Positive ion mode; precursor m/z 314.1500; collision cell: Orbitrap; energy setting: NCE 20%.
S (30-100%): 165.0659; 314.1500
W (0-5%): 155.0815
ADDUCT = [M+H]+
FORMULA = C17H19N3O3
PRECURSOR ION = C17H20N3O3+
SMILES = Cc1ncn(CC(=O)NCC2COc3ccccc32)c(=O)c1C
